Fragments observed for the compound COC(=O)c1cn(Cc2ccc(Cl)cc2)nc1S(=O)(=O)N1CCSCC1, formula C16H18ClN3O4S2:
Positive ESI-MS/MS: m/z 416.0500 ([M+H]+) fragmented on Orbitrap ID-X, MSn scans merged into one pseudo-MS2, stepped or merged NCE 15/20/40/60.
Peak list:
68.0493(98)[C4H6N+] 86.0057(79)[C3H4NS+] 101.0291(999)[C4H7NS+] 125.0149(671)[C7H6Cl+] 251.0037(88) 356.0800(106) 384.0233(662)[C15H15ClN3O3S2+] 402.0340(86)[C15H17ClN3O4S2+]
